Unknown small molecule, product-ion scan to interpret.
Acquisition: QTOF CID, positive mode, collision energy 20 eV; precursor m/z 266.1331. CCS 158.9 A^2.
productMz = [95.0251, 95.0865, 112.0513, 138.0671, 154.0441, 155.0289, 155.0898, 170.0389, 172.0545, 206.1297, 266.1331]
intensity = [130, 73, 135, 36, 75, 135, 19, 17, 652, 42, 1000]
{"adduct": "[M+H]+", "formula": "C13H19N3OS", "smiles": "O=C(c1cc[nH]n1)N1CCSC2(CCCCC2)C1"}
